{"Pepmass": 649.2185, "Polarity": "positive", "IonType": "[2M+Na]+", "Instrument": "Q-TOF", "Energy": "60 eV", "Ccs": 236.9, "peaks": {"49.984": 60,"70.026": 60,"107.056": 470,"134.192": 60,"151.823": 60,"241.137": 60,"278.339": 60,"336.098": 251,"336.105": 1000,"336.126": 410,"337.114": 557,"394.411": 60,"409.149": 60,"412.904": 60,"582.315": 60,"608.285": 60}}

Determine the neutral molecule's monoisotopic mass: 313.1148. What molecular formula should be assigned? C15H20FNO3S. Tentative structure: O=S1(=O)CCCCC1CNC(=O)c1c(C)cc(F)cc1C.
